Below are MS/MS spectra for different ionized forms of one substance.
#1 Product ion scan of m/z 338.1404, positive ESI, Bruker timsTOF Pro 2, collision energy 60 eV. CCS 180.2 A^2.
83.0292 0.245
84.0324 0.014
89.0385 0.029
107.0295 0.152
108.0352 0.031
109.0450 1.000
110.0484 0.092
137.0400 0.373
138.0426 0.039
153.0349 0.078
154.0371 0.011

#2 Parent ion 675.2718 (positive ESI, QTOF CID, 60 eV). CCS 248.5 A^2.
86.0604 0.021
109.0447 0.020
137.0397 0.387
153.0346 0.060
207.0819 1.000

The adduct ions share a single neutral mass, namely 337.1331 from 338.1404 as [M+H]+; 337.1323 from 675.2718 as [2M+H]+.
1. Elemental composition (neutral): C17H20FNO5
2. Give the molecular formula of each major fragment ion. from the [2M+H]+ precursor, 207.0819 C12H12FO2+; 153.0346 C8H6FO2+; 137.0397 C8H6FO+
3. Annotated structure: O=C(O)C1COCCN1C(=O)c1ccc(F)c(COCC2CC2)c1
